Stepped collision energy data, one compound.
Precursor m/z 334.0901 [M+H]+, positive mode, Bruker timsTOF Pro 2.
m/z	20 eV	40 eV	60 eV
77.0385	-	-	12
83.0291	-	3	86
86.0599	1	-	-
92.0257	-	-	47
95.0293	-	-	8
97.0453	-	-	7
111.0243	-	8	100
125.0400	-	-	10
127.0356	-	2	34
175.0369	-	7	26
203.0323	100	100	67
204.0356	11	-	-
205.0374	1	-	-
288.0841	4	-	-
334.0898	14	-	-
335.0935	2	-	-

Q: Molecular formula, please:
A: C14H14F3NO5
Q: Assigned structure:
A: O=C(O)C1CN(C(=O)c2ccc(OCC(F)(F)F)cc2)CCO1
